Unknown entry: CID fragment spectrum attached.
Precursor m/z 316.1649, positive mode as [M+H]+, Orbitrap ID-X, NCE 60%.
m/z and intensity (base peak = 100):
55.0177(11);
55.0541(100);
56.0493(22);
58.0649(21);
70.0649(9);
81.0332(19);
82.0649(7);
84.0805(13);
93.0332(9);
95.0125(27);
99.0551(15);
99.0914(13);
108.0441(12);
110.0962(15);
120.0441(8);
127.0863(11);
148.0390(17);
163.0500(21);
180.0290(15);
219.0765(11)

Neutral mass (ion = [M+H]+): 316.1649 - 1.0073 = 315.1576 Da.
Only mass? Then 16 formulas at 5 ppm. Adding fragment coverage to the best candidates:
C11H22N7O2P +1.2 ppm, 93%
C17H21N3O3 -2.1 ppm, 96%
C10H18FN9O2 +2.8 ppm, 93%
C10H21N9OS -4.3 ppm, 79%
Fragment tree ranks C17H21N3O3 first (-2.1 ppm, RDBE 9).
Product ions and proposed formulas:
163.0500 C8H7N2O2+, loss of C9H15NO
148.0390 C8H6NO2+, loss of C9H16N2O
110.0962 C7H12N+, loss of C10H10N2O3
81.0332 C5H5O+, loss of C12H17N3O2
58.0649 C3H8N+, loss of C14H14N2O3
56.0493 C3H6N+, loss of C14H16N2O3
55.0541 C4H7+, loss of C13H15N3O3
Our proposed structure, c1coc(-c2cc(C(=O)N3CCCN(C4CCC4)CC3)no2)c1, matches the formula C17H21N3O3.
